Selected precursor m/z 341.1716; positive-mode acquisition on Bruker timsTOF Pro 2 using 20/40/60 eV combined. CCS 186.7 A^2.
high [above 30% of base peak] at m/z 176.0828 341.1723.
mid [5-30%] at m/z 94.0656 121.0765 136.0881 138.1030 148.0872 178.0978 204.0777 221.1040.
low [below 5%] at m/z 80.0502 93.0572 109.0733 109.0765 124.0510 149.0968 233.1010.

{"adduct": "[M+H]+", "formula": "C17H20N6O2", "smiles": "O=c1cc2nc(C)c(CC(=O)N3CCc4[nH]nc(C)c4C3)c(C)n2[nH]1"}
